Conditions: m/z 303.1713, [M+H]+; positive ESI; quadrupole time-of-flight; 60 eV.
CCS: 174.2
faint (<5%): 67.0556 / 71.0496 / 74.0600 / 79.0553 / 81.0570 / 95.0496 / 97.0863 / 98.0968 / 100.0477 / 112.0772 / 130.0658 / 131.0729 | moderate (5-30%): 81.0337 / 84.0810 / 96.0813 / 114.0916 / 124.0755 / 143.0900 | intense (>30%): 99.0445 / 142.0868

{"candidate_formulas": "C17H22N2O3 (+3.2 ppm), C11H24F2N2O5 (-4.3 ppm), C15H19FN6 (-5.0 ppm), C13H26F3O2P (+5.9 ppm), C14H26N2O3S (-7.9 ppm); 22 CHNOPSFCl formulas within 10 ppm", "formula": "C17H22N2O3", "fragments": "142.0868 C7H12NO2+; 114.0916 C6H12NO+; 99.0445 C5H7O2+; 96.0813 C6H10N+; 84.0810 C5H10N+", "diagnostic_ions": "84.0810 = tetrahydropyridinium (piperidine type)", "smiles": "CC1Cc2ccccc2N1C(=O)CN1CCCC(C(=O)O)C1"}
